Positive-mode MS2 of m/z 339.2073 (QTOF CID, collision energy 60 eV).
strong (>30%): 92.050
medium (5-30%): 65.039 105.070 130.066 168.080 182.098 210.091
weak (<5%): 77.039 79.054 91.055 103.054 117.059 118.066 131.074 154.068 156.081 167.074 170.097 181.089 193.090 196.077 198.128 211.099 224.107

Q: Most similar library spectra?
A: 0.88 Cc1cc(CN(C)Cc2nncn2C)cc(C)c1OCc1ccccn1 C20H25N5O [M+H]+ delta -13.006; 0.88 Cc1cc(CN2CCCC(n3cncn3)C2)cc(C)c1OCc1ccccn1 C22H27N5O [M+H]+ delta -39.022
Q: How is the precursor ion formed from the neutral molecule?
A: [M+H]+
Q: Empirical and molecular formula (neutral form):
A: C21H26N2O2
Q: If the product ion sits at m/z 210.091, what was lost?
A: C7H15NO
Q: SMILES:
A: Cc1cc(CN2CC3C(CO)C3C2)cc(C)c1OCc1ccccn1
Q: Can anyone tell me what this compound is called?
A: [(1R,5S,6R)-3-({3,5-dimethyl-4-[(pyridin-2-yl)methoxy]phenyl}methyl)-3-azabicyclo[3.1.0]hexan-6-yl]methanol
